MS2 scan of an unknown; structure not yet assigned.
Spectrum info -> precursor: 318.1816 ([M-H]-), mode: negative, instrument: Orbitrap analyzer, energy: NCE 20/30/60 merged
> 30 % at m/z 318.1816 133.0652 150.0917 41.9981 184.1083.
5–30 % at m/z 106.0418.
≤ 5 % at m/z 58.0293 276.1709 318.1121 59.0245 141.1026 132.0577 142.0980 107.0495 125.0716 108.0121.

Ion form [M-H]-; neutral M computed as 318.1816 + 1.0073 = 319.1889.
Mass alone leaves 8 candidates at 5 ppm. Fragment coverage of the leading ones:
C12H26ClN7O +0.4 ppm, 57%
C11H26N7O2P +1.0 ppm, 100%
C17H25N3O3 -2.2 ppm, 100%
C10H22FN9O2 +2.6 ppm, 100%
C10H25N9OS -4.4 ppm, 82%
Tie-break: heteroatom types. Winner C17H25N3O3 (-2.2 ppm, RDBE 7); runner-up C11H26N7O2P needs more element kinds.
Diagnostic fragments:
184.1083 C8H14N3O2-, loss of C9H10O
150.0917 C9H12NO-, loss of C8H12N2O2
133.0652 C9H9O-, loss of C8H15N3O2
58.0293 C2H4NO-, loss of C15H20N2O2
41.9981 CNO-, loss of C16H24N2O2; cyanate
The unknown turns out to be 1-(1-acetylpiperidin-4-yl)-3-[1-(4-hydroxyphenyl)propan-2-yl]urea; its formula is C17H25N3O3 and its SMILES is CC(=O)N1CCC(NC(=O)NC(C)Cc2ccc(O)cc2)CC1.
